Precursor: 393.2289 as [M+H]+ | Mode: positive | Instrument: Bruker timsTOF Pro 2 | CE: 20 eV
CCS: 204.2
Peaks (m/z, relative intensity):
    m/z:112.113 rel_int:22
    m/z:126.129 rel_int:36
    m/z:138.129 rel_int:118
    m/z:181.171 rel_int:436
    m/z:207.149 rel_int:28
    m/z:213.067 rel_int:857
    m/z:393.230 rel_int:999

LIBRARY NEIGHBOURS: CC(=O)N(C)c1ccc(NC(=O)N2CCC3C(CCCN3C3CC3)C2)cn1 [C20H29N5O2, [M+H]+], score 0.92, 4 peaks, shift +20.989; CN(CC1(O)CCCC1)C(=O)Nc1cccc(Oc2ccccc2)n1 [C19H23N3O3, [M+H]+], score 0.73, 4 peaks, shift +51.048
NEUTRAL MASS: 392.2212
CANDIDATE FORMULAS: C23H28N4O2 (+1.0 ppm), C21H33N2O3P (-3.2 ppm), C22H32O6 (+4.4 ppm); 54 CHNOPSFCl formulas within 10 ppm
FORMULA: C23H28N4O2
FRAGMENTS: 213.067 C12H9N2O2+, 181.171 C11H21N2+, 138.129 C9H16N+, 126.129 C8H16N+
SMILES: O=C(Nc1ccnc(Oc2ccccc2)c1)N1CCC2C(CCCN2C2CC2)C1
